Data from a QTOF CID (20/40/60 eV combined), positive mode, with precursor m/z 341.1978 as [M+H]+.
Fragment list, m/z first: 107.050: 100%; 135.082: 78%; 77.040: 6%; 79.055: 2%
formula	C19H24N4O2
smiles	CCOc1ccc(CN2CCN(C(=O)c3cnc(C)cn3)CC2)cc1
